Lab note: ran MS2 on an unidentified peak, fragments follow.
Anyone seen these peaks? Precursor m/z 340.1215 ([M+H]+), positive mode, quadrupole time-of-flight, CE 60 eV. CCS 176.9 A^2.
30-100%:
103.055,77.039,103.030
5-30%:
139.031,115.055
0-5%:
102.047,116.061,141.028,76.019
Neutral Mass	339.1138
Precursor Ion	C19H19ClN3O+
Fragments	139.031 C8H8Cl+, 103.055 C8H7+, 103.030 C6H3N2+, 102.047 C8H6+, 77.039 C6H5+
Diagnostic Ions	77.039 = phenyl
Formula	C19H18ClN3O
Rdbe	12
Groups	amide, nitrile, benzene ring, pyridine, aryl chloride
Smiles	N#Cc1ccc(C(=O)N(CCc2ccc(Cl)cc2)CC2CC2)nc1
